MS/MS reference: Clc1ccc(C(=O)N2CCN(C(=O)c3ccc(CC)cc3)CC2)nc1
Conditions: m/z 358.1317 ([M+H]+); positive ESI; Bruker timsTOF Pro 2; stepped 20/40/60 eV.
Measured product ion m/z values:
ABUNDANT | 133.0651 [C9H9O+]
LESS ABUNDANT | 105.0703 [C8H9+], 79.0548 [C6H7+], 103.0547 [C8H7+], 358.1322 [C19H21ClN3O2+], 77.0390 [C6H5+]
Collision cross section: 184.8
